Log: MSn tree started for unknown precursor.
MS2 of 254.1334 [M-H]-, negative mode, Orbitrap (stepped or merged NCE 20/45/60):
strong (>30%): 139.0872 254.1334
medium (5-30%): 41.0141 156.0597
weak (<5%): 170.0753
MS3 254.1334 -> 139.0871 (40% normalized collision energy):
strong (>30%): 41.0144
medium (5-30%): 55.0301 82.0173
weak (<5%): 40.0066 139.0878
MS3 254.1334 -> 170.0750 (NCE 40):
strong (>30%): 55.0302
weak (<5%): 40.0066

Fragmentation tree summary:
C12H20N3OS- -(C5H8O)-> C7H12N3S-
- Write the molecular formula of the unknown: C12H21N3OS
- SMILES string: C(Nc1nc(C(C)(C)C)ns1)C1(O)CCCC1
